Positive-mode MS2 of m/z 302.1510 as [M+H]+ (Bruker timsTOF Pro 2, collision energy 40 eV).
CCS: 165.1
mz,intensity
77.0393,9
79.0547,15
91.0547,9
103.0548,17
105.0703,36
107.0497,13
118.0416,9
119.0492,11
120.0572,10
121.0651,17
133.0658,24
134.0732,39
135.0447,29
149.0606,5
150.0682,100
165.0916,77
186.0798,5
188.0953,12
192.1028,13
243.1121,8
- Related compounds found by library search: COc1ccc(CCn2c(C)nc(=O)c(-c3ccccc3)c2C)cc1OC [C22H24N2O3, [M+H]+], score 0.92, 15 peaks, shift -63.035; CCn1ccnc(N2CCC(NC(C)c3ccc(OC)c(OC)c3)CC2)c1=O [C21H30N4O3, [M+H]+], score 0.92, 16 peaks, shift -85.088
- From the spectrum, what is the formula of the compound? C16H19N3O3
- Which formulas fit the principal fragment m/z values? 165.0916 C10H13O2+, 150.0682 C7H8N3O+, 134.0732 C7H8N3+
- Motif-indicating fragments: 121.0651 = methoxybenzyl; 107.0497 = hydroxybenzyl
- how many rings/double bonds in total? 9
- Structure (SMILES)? c1(OC)cc(CCNc2oc(CC)nc2C#N)ccc1OC
